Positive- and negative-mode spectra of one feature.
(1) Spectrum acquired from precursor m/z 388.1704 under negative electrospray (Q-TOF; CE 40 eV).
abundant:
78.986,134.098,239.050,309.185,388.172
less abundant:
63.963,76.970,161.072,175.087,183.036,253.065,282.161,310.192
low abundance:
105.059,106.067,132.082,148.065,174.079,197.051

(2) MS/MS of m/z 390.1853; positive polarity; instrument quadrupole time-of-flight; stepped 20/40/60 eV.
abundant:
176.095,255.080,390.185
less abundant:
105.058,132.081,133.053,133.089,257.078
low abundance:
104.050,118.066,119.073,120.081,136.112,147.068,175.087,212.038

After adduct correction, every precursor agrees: 389.1777 from 388.1704 as [M-H]-, 389.1780 from 390.1853 as [M+H]+.
Formula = C20H27N3O3S
Fragments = from the [M-H]- precursor, 310.192 C19H24N3O-; 309.185 C19H23N3O-; 239.050 C10H11N2O3S-; 134.098 C9H12N-; 78.986 CH3O2S-
Smiles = CCN(CCNC(=O)c1ccc(C)c(NS(C)(=O)=O)c1)c1ccccc1C
